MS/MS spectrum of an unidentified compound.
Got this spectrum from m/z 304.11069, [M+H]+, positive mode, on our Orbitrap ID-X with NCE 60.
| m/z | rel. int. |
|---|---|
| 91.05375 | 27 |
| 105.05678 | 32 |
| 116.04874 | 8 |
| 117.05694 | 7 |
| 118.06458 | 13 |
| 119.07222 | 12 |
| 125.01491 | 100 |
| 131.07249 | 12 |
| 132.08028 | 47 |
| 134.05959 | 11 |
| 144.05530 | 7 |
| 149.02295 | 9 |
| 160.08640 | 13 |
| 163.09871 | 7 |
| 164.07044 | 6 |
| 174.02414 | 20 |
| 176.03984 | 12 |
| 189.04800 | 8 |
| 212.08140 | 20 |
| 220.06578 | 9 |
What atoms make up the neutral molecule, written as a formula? C15H17N3O2S
Assigned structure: CSc1nccc(Oc2ccc(N3CCOCC3)cc2)n1
